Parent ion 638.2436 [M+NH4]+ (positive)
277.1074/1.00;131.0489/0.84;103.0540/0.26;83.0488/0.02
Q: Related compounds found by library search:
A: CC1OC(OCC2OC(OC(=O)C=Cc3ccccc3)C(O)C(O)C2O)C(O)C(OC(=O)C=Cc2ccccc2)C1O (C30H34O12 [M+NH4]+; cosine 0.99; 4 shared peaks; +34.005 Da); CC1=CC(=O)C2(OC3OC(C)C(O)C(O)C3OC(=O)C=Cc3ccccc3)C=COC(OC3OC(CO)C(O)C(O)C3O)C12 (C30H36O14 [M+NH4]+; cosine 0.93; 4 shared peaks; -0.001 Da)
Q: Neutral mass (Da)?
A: 620.2105
Q: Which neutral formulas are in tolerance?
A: C26H40F4O8S2 (-0.5 ppm), C30H36O14 (-1.2 ppm), C20H37ClF4N4O11 (+2.3 ppm), C22H43ClF2O13S (+2.7 ppm); 453 CHNOPSFCl formulas within 5 ppm
Q: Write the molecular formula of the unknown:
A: C30H36O14
Q: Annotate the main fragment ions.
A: 277.1074 C15H17O5+, 131.0489 C9H7O+, 103.0540 C8H7+
Q: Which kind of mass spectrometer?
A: Orbitrap ID-X
Q: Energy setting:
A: merged NCE 15/20/60
